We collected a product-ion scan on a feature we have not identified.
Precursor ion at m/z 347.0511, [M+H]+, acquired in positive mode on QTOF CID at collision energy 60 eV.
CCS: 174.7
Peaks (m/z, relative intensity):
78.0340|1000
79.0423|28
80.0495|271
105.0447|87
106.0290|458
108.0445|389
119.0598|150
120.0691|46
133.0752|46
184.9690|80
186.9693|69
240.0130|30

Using [M+H]+, the arithmetic 347.0511 - 1.0073 gives 346.0438 Da for M.
The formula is C15H15BrN4O (+2.6 ppm, RDBE 10).
The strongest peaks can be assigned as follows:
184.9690 C6H6BrN2+, loss of C9H10N2O
119.0598 C7H7N2+, loss of C8H9BrN2O
108.0445 C6H6NO+, loss of C9H10BrN3
106.0290 C6H4NO+, loss of C9H12BrN3
105.0447 C6H5N2+, loss of C9H11BrN2O
80.0495 C5H6N+, loss of C10H10BrN3O
78.0340 C5H4N+, loss of C10H12BrN3O
Annotated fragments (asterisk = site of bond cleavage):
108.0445 *C(=O)c1cccnc1
106.0290 *C(=O)c1cccnc1
80.0495 *c1cccnc1
78.0340 *c1cccnc1
The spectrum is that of 1-(5-bromopyridin-3-yl)-4-(pyridine-3-carbonyl)piperazine, C15H15BrN4O, SMILES O=C(c1cccnc1)N1CCN(c2cncc(Br)c2)CC1.
